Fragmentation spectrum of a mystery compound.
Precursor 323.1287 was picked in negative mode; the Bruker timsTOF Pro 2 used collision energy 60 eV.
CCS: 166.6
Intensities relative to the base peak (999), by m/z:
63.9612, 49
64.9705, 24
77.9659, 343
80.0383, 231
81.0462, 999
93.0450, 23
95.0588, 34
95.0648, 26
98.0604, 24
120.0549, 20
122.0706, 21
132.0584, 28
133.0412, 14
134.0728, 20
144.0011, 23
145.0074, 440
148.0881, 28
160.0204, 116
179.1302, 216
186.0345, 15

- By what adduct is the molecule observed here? [M-H]-
- Neutral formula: C13H20N6O2S
- SMILES: Cn1cc(S(=O)(=O)N2CCC(NCc3cc[nH]n3)CC2)cn1
